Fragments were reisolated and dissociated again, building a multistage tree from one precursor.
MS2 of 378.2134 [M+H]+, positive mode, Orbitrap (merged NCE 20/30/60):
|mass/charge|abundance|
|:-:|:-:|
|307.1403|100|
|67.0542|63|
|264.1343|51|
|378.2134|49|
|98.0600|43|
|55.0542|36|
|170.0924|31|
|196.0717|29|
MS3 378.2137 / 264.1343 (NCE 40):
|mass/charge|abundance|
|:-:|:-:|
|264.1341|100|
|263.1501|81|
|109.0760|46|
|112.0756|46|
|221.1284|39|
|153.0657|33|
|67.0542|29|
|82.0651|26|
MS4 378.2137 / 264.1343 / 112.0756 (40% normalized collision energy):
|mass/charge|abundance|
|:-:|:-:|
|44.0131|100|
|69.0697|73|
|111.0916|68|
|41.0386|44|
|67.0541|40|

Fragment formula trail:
C18H28N5O4+, minus C5H10N2O gives C13H18N3O3+, minus C7H8N2O2 gives C6H10NO+
FORMULA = C18H27N5O4
SMILES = O=C(C1CCN(C(=O)N2CCCC2)CC1)N1CCC(c2n[nH]c(=O)o2)CC1
